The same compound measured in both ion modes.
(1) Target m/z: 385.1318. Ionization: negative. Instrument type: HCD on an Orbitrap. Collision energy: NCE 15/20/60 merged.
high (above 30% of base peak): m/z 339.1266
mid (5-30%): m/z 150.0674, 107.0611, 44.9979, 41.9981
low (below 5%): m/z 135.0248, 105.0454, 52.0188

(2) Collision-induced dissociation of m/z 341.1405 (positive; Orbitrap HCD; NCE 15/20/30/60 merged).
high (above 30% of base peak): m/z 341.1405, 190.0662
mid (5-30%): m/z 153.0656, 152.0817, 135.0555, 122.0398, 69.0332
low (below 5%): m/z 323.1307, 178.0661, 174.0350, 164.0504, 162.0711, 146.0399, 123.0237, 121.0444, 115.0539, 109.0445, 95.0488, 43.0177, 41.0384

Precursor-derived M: 340.1336 from 385.1318 as [M+HCOO]-, 340.1332 from 341.1405 as [M+H]+.
Formula	C18H17FN4O2
Fragments	from the [M+HCOO]- precursor, 339.1266 C18H16FN4O2-; 150.0674 C7H8N3O-; 107.0611 C6H7N2-; 52.0188 C3H2N-; 41.9981 CNO-
Smiles	O=C(NCCc1coc(-c2ccc(F)cc2)n1)c1n[nH]c2c1CCC2
